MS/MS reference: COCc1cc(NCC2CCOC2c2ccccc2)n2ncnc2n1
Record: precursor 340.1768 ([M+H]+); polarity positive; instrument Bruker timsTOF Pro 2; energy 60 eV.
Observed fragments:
77.0391 18 C6H5+ | 79.0543 13 C6H7+ | 80.0245 31 | 91.0545 32 C7H7+ | 95.0358 5 | 105.0339 10 C7H5O+ | 106.0403 16 | 107.0355 84 | 121.0515 7 C5H5N4+ | 128.0624 11 C10H8+ | 131.0857 7 C10H11+ | 133.0514 28 C6H5N4+ | 148.0622 22 C6H6N5+ | 160.0622 35 C7H6N5+ | 161.0700 100 | 192.0887 40 C8H10N5O+
Collision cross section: 178.9
